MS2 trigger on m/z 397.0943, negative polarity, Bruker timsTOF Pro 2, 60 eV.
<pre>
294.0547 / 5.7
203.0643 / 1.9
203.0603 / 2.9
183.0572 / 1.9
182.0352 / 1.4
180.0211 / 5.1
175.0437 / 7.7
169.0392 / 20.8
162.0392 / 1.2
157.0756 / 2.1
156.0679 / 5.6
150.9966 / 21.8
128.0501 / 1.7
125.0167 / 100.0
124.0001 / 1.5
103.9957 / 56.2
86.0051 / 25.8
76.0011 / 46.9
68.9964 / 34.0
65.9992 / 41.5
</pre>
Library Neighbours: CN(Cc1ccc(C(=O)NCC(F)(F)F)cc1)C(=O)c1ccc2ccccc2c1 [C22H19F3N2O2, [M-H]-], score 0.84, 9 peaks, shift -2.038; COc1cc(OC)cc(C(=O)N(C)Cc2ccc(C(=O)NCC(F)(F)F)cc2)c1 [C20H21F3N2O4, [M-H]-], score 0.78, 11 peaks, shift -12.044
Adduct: [M-H]-
Candidate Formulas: C19H18ClF3N2O2 (+1.7 ppm), C23H15FN4S (+3.6 ppm), C10H17F3N10S2 (-3.9 ppm), C13H13F3N10S (+4.6 ppm), C10H20F2N2O12 (+7.9 ppm); 199 CHNOPSFCl formulas within 10 ppm
Formula: C19H18ClF3N2O2
Fragments: 103.9957 C3F2NO-, 76.0011 C2F2N-, 68.9964 CF3-
Smiles: C(=O)(Cc1ccc(Cl)cc1)N(C)Cc1ccc(C(=O)NCC(F)(F)F)cc1
